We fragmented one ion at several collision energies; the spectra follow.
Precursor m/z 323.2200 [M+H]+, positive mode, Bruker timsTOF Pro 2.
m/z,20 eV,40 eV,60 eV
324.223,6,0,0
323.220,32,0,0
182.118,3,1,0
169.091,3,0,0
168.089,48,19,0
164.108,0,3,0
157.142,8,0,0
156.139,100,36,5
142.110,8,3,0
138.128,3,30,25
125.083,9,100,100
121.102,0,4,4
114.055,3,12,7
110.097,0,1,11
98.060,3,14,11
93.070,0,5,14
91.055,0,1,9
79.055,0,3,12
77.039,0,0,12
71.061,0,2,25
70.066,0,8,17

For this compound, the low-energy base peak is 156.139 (C9H18NO+) and the high-energy base peak is 125.083 (C5H9N4+).
fragments	168.089 C6H10N5O+, 156.139 C9H18NO+, 138.128 C9H16N+, 125.083 C5H9N4+, 110.097 C7H12N+, 98.060 C5H8NO+, 93.070 C7H9+, 79.055 C6H7+
formula	C15H26N6O2
smiles	C(=O)(NCc1nnc(N(C)C)[nH]1)N1CCCC1C1CCCC1O
name	N-{[5-(dimethylamino)-4H-1,2,4-triazol-3-yl]methyl}-2-(2-hydroxycyclopentyl)pyrrolidine-1-carboxamide
